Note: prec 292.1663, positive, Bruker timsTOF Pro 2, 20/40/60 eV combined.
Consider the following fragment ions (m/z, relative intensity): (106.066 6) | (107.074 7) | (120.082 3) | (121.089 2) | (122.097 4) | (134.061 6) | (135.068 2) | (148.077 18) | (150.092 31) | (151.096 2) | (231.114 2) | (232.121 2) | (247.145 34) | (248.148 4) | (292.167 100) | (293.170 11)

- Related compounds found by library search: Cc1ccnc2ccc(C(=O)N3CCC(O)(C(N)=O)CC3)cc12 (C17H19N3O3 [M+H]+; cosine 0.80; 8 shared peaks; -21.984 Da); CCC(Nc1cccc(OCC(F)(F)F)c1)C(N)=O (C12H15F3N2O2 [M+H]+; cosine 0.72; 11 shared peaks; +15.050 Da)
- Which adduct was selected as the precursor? [M+H]+
- Possible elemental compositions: C12H22FN3O4 (-1.4 ppm), C15H21N3O3 (+2.5 ppm), C13H26NO4P (-3.2 ppm), C13H23F2N3S (+3.3 ppm), C8H18FN9O2 (+7.8 ppm); 15 CHNOPSFCl formulas within 10 ppm
- Which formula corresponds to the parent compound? C15H21N3O3
- What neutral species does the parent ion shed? CH3NO (formamide (or NH3 + CO)) to 247.145
- Groups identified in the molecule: amide, alcohol, pyridine, piperidine
- Proper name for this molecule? 4-hydroxy-1-[6-(propan-2-yl)pyridine-3-carbonyl]piperidine-4-carboxamide
- Suggested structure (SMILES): CC(C)c1ccc(C(=O)N2CCC(O)(C(N)=O)CC2)cn1
